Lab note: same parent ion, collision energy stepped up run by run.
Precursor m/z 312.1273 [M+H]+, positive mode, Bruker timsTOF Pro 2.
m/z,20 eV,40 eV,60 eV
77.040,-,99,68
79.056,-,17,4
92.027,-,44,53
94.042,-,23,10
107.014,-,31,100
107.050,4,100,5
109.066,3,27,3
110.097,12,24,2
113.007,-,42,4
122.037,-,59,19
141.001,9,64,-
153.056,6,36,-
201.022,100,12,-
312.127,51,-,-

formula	C15H21NO4S
smiles	COc1cccc(OC)c1S(=O)(=O)N1CCC(C2CC2)C1
